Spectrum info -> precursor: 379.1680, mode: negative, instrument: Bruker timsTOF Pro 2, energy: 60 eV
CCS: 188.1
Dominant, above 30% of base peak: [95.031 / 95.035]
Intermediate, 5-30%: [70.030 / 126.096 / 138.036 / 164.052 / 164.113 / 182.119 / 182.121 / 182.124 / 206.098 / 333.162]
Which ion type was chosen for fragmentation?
[M+HCOO]-
What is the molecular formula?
C18H23FN2O3
Molecular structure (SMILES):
CC1(NC(=O)C2CCCN(C(=O)c3ccc(F)cc3)C2)CCOC1
